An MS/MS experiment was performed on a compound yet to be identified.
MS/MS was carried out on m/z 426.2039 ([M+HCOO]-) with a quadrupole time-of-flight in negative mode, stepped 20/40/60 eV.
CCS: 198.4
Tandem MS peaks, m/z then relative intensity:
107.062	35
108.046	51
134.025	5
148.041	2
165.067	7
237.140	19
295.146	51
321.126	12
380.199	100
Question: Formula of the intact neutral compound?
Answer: C22H27N3O3
Question: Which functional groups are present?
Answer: amide; urea; benzene ring
Question: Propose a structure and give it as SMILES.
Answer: C(CC)NC(=O)Nc1cccc(OCC(=O)NC2CCCc3ccccc32)c1
